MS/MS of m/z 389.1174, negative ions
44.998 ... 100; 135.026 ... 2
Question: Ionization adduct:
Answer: [M+HCOO]-
Question: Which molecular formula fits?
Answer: C18H20N2O3S
Question: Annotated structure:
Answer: Cc1noc(C)c1CCC(=O)NCC(c1ccsc1)c1ccco1
Question: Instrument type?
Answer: Orbitrap ID-X
Question: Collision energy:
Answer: NCE 60
